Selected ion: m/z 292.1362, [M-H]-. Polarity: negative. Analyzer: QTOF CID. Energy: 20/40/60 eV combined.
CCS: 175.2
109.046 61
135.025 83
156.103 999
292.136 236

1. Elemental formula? C16H20FNO3
2. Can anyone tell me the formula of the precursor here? C16H19FNO3-
3. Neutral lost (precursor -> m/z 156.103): C8H5FO
4. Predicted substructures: carboxylic acid, amide, benzene ring, piperidine, aryl fluoride
5. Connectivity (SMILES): O=C(O)CCC1CCN(C(=O)Cc2cccc(F)c2)CC1
